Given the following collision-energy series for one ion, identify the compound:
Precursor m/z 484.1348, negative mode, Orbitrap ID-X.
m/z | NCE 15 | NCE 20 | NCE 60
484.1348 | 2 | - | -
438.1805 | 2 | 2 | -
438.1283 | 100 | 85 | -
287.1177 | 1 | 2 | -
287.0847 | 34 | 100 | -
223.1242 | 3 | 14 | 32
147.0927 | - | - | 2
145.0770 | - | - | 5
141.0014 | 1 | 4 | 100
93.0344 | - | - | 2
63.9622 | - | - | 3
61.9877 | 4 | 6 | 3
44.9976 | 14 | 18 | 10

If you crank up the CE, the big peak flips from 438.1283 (C23H21FN3O3S-) to 141.0014 (C6H5O2S-).
Q: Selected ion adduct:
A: [M+HCOO]-
Q: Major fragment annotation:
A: 438.1283 C23H21FN3O3S-; 223.1242 C15H15N2-; 141.0014 C6H5O2S-
Q: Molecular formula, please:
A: C23H22FN3O3S
Q: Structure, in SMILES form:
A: O=C(NCc1ccc(F)cc1)Nc1ccc2c(c1)N(S(=O)(=O)c1ccccc1)CCC2
